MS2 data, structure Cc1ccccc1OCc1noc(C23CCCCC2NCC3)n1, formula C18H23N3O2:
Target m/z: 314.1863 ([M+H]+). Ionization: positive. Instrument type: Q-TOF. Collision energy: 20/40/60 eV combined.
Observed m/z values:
mz,intensity,formula
314.187,713,C18H24N3O2+
207.138,26,
206.130,25,C11H16N3O+
181.135,39,C10H17N2O+
167.119,35,C9H15N2O+
163.087,275,C9H11N2O+
152.108,39,
146.061,126,C9H8NO+
124.113,999,C8H14N+
122.097,59,C8H12N+
121.066,57,C8H9O+
95.086,105,C7H11+
94.066,31,C6H8N+
93.070,39,C7H9+
91.055,278,C7H7+
82.066,37,C5H8N+
81.071,27,C6H9+
79.055,29,C6H7+
77.040,29,C6H5+
